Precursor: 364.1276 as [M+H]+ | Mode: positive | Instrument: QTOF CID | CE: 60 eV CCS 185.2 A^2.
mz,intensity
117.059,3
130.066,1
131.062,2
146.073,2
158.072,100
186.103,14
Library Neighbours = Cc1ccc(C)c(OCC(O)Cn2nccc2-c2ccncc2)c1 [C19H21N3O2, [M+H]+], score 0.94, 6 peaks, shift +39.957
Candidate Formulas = C16H21F3NO3P (-2.2 ppm), C18H16F3N3O2 (+2.4 ppm), C13H27Cl2NO6 (-3.4 ppm), C20H17N3O4 (-4.4 ppm), C16H24F2NO2PS (-8.3 ppm); 98 CHNOPSFCl formulas within 10 ppm
Formula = C18H16F3N3O2
Groups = alcohol, benzene ring, pyridine, pyrazole, trifluoromethyl
Smiles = OC(COc1ccccc1C(F)(F)F)Cn1nccc1-c1ccncc1
Name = 1-[5-(pyridin-4-yl)-1H-pyrazol-1-yl]-3-[2-(trifluoromethyl)phenoxy]propan-2-ol
